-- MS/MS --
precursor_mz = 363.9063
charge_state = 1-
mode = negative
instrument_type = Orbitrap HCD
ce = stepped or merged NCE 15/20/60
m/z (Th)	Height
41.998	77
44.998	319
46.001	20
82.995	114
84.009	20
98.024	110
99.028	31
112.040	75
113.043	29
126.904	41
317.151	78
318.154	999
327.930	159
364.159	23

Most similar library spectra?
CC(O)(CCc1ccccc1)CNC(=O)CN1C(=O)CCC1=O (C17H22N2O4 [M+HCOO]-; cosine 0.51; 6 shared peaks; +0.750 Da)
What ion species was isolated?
[M+Cl]-
Provide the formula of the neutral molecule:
C11H8INOS
Ring/double-bond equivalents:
8
Tentative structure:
O=C(Nc1ccc(I)cc1)c1cccs1
